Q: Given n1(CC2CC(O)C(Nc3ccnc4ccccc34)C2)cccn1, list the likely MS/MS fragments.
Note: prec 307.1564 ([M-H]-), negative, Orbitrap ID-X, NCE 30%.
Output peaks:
# ABUNDANT [over 30%]
67.0296, 143.0607
# LESS ABUNDANT [5 to 30%]
83.0496, 128.0499, 184.0634, 237.1023, 239.1177, 289.1449, 305.1399, 307.1556
# LOW ABUNDANCE [up to 5%]
183.0925
